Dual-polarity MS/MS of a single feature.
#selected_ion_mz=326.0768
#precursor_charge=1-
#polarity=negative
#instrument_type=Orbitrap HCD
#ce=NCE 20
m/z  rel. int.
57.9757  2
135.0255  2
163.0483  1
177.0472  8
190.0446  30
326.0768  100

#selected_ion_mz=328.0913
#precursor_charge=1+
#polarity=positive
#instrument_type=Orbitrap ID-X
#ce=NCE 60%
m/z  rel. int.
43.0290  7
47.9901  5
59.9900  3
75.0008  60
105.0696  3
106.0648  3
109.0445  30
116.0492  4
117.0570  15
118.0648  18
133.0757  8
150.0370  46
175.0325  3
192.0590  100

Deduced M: 327.0841 from 326.0768 as [M-H]-, 327.0840 from 328.0913 as [M+H]+.
Top-ranked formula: C17H14FN3OS. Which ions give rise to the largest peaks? from the [M-H]- precursor, 190.0446 C9H8N3S-. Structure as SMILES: Cc1ccccc1-c1nnc(NC(=O)Cc2ccc(F)cc2)s1.
